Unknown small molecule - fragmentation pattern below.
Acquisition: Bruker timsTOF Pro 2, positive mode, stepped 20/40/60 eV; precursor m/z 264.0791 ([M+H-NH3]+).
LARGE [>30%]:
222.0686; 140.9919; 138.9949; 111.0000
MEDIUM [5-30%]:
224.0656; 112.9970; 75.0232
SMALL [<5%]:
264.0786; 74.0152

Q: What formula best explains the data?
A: C14H17ClN2O2
Q: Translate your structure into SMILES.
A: NC(=O)CC1CCCCN1C(=O)c1cccc(Cl)c1
